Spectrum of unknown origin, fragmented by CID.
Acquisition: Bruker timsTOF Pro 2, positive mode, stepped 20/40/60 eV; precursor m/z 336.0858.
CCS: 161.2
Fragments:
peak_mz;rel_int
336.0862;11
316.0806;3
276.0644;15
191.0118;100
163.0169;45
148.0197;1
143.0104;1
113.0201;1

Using [M+H]+, the arithmetic 336.0858 - 1.0073 gives 335.0785 Da for M.
Formula: C14H13F4NO4, +1.4 ppm, RDBE 7 (one of 86 candidates at 10 ppm).
Assigned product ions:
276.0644 C12H10F4NO2+, loss of C2H4O2
191.0118 C8H3F4O+, loss of C6H11NO3
163.0169 C7H3F4+, loss of C7H11NO4
Bond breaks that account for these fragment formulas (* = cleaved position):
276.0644 *C1CN(C(=O)c2ccc(F)cc2C(F)(F)F)CCO1
191.0118 *C(=O)c1ccc(F)cc1C(F)(F)F
163.0169 *c1ccc(F)cc1C(F)(F)F
Compound: COC(=O)C1CN(C(=O)c2ccc(F)cc2C(F)(F)F)CCO1; Formula: C14H13F4NO4
